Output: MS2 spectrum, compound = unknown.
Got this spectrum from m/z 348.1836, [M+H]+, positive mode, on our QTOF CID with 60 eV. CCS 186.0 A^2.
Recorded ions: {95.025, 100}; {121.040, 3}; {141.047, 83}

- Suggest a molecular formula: C17H22FN5O2
- Canonical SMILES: CC(C)c1nnc(C23CCC2CCN3C(=O)c2cnn(CCF)c2)o1
